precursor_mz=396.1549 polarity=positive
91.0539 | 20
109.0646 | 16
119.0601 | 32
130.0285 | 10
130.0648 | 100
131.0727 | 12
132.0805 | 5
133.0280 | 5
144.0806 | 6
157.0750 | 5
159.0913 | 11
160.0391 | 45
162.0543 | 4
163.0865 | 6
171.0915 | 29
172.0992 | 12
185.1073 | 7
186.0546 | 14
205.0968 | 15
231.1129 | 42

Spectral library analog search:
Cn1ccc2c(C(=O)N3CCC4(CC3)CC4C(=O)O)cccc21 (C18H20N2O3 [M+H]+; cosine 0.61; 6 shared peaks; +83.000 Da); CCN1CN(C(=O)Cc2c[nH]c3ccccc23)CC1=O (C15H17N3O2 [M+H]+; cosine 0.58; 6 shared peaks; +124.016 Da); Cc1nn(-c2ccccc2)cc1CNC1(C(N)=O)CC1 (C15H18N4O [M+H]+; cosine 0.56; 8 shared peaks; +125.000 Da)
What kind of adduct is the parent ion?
[M+H]+
Assigned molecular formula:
C21H21N3O5
Output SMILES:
O=C1c2ccccc2C(=O)N1CC(O)CNc1ccc(N2CCOCC2=O)cc1
Instrument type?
Orbitrap ID-X
Which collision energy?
NCE 60%
